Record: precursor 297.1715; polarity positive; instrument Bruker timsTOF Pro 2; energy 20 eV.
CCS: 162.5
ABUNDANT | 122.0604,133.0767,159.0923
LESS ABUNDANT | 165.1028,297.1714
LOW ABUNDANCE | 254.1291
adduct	[M+H]+
candidate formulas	C17H20N4O (+1.7 ppm), C9H24N6O3S (+3.9 ppm), C12H20F4N4 (+6.1 ppm); 20 CHNOPSFCl formulas within 10 ppm
formula	C17H20N4O
precursor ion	C17H21N4O+
fragments	165.1028 C9H13N2O+, 159.0923 C10H11N2+, 133.0767 C8H9N2+, 122.0604 C7H8NO+
smiles	COc1ccc(CNC(C)c2nc3ccccc3n2C)cn1
